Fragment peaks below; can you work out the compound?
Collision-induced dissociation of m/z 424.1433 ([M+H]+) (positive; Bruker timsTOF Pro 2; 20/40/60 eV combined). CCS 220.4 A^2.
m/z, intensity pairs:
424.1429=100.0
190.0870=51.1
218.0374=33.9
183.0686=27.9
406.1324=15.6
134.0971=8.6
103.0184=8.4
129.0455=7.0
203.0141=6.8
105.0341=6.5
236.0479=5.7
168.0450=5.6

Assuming [M+H]+, subtracting the adduct gives 424.1433 - 1.0073 = 423.1360 Da for the neutral.
Formula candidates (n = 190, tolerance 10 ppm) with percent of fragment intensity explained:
C16H22ClN9OS +0.9 ppm, 100%
C21H21N5O3S -1.2 ppm, 100%
C23H22ClN3O3 +2.5 ppm, 100%
Explained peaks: C23H22ClN3O3 ties C21H21N5O3S. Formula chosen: C23H22ClN3O3 (+2.5 ppm, RDBE 14).
With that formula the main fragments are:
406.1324 C23H21ClN3O2+, loss of water (H2O)
218.0374 C12H9ClNO+, loss of C11H14N2O2
190.0870 C11H12NO2+, loss of C12H11ClN2O
168.0450 C11H6NO+, loss of C12H17ClN2O2
134.0971 C9H12N+, loss of C14H11ClN2O3
129.0455 C8H5N2+, loss of C15H18ClNO3
105.0341 C7H5O+, loss of C16H18ClN3O2; benzoyl
103.0184 C7H3O+, loss of C16H20ClN3O2
Substructure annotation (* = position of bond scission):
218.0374 *c1ccc(-c2ccc(OC)c(Cl)c2)cn1
190.0870 *C(=O)c1ccc(C(=O)NC(C)C)cc1
Output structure COc1ccc(-c2ccc(NC(=O)c3ccc(C(=O)NC(C)C)cc3)nc2)cc1Cl, formula C23H22ClN3O3.
